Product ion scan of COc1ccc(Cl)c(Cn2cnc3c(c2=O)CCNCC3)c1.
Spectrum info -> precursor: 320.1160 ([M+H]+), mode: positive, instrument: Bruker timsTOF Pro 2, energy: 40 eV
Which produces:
+++, > 30 %: 155.0263 [C8H8ClO+]
++, 5–30 %: 91.0546 [C7H7+]; 125.0155 [C7H6Cl+]; 137.0713 [C7H9N2O+]
Ion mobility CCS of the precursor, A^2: 183.3
